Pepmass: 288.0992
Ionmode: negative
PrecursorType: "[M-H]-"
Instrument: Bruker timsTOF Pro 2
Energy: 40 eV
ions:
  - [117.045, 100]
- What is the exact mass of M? 289.1063
- Anyone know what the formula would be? C14H15N3O4
- Peak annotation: 117.045 C7H5N2-
- Anyone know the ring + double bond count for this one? 9
- Please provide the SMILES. O=C(O)CC1CN(C(=O)c2cnn3ccccc23)CCO1
